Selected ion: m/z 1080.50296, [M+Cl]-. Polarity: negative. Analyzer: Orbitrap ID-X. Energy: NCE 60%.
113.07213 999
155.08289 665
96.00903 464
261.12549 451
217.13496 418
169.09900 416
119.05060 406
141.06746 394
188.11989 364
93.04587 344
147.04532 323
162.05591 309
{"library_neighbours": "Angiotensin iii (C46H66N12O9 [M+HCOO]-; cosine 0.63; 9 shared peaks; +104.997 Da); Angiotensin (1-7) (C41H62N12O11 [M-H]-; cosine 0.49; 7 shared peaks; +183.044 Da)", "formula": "C50H71N13O12", "class": "Amino acids, peptides, and analogues", "smiles": "C1CCC(C(=O)NC(Cc2ccccc2)C(=O)O)N1C(=O)C(Cc1cnc[nH]1)NC(=O)C(NC(=O)C(Cc1ccc(O)cc1)NC(=O)C(NC(=O)C(CCCN=C(N)N)NC(=O)C(N)CC(=O)O)C(C)C)C(C)CC", "name": "Angiotensin ii"}
